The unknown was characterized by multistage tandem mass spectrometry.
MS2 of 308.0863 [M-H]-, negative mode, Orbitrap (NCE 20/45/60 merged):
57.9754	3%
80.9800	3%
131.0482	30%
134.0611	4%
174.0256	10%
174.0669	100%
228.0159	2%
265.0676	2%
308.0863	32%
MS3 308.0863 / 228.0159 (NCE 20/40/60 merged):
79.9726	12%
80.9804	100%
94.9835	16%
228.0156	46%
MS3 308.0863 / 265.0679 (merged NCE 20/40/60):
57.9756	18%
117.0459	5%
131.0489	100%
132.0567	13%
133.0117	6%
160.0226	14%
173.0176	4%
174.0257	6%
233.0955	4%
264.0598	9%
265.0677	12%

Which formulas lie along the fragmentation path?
C17H14N3OS-, minus C2H3O gives C15H11N3S-
{"formula": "C17H15N3OS", "smiles": "CC(=O)Nc1ccc(Nc2nc(-c3ccccc3)cs2)cc1"}
